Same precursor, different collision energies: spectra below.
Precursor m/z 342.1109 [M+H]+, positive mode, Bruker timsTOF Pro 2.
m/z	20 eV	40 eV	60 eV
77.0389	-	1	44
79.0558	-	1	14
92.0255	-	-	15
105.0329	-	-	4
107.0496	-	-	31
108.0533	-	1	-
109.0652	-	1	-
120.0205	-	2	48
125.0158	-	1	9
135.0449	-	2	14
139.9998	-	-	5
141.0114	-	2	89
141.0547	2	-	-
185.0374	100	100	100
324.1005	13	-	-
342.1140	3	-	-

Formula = C16H20ClNO5
Smiles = O(C)c1cc(CNC(=O)C2CCC(C(=O)O)C2)cc(Cl)c1OC
Name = rac-(1R,3S)-3-{[(3-chloro-4,5-dimethoxyphenyl)methyl]carbamoyl}cyclopentane-1-carboxylic acid
